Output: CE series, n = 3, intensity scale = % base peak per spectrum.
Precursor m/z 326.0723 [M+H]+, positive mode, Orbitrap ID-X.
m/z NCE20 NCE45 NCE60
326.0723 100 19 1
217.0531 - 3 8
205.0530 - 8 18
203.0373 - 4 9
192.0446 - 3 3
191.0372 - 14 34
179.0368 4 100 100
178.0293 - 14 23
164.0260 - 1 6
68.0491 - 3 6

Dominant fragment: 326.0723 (C14H17ClN3O2S+) at low energy, 179.0368 (C9H8ClN2+) at high energy.
fragments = 205.0530 C11H10ClN2+, 191.0372 C10H8ClN2+, 179.0368 C9H8ClN2+
formula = C14H16ClN3O2S
smiles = O=S(C)(=O)N1CCN(c2ccc3cc(Cl)ccc3n2)CC1
